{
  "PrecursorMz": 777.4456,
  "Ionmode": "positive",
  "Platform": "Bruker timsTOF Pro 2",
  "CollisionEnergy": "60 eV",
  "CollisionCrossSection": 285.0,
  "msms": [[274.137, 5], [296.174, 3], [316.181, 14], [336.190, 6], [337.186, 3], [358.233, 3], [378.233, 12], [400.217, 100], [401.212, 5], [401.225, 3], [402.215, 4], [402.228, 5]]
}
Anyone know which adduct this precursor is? [2M+Na]+
Neutral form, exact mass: 377.2279
Formula: C21H29F2N3O
Fragment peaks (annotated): 400.217 C21H29F2N3NaO+
rdbe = 8
What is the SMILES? CC(C)Cn1cc(C(F)F)c(C(=O)Nc2c(C(C)C)cccc2C(C)C)n1
Molecule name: N-[2,6-bis(propan-2-yl)phenyl]-4-(difluoromethyl)-1-(2-methylpropyl)-1H-pyrazole-3-carboxamide
